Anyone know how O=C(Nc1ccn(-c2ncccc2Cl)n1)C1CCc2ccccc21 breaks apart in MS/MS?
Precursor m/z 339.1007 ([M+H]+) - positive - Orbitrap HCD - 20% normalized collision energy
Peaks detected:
mid-size peaks [5 to 30%] at m/z 108.0437	117.0693 [C9H9+]	195.0428 [C8H8ClN4+]	205.0269 [C9H6ClN4+].
big peaks [over 30%] at m/z 339.1003 [C18H16ClN4O+].
